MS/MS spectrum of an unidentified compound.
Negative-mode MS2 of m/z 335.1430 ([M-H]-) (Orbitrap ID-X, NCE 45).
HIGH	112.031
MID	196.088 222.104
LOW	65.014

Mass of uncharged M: 336.1510
Annotated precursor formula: C15H17F2N6O-
Formula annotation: C15H18F2N6O
Structural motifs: piperazine; pyrimidine; aryl fluoride
Structural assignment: CC(C)c1nc(N2CCN(c3ncncc3F)CC2)[nH]c(=O)c1F
